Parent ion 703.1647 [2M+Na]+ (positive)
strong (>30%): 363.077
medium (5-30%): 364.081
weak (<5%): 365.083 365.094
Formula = C18H16N2O3S
Precursor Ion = C36H32N4NaO6S2+
Fragments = 363.077 C18H16N2NaO3S+
Instrument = Bruker timsTOF Pro 2
Collision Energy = 20 eV
